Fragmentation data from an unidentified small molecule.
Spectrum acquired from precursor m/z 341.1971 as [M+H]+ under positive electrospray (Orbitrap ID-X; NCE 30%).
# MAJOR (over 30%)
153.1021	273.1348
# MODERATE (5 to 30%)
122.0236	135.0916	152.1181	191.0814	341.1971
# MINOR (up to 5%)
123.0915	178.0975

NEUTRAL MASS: 340.1899
FORMULA: C19H24N4O2
SMILES: Cc1cnn(CC2CN(C(=O)c3ccc(OC4CCCC4)nc3)C2)c1
